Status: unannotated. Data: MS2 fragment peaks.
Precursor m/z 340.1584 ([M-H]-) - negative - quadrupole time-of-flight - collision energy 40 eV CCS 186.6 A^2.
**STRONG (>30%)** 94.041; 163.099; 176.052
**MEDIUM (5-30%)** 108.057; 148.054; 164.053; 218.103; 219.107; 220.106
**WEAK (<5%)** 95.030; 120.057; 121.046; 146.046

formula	C18H20FN5O
smiles	O=C(NC1CC1c1ccc(F)cc1)N1CCN(c2cnccn2)CC1
